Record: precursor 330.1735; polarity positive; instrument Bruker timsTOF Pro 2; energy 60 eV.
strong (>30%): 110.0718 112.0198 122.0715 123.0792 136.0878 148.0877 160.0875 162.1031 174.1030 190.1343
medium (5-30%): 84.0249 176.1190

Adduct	[M+H]+
Formula	C17H20FN5O
Groups	amide, pyrrolidine, aryl fluoride
Smiles	c1(C2CC2)n[nH]c(C2CN(C(=O)c3cc(F)c[nH]3)CC2C2CC2)n1
